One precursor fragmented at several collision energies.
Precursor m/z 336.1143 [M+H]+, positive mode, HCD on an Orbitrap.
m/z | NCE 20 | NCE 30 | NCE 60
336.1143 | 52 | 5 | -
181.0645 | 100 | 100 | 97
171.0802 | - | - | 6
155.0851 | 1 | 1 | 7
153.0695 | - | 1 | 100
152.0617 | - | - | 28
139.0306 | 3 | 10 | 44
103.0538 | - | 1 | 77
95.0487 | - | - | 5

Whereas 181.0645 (C13H9O+) is the most intense fragment under gentle conditions, 153.0695 (C12H9+) prevails under harsh ones.
1. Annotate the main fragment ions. 181.0645 C13H9O+, 153.0695 C12H9+, 152.0617 C12H8+, 139.0306 C8H8Cl+, 103.0538 C8H7+
2. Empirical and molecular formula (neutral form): C21H18ClNO
3. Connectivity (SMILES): O=C(NCCc1cccc(Cl)c1)c1ccc(-c2ccccc2)cc1
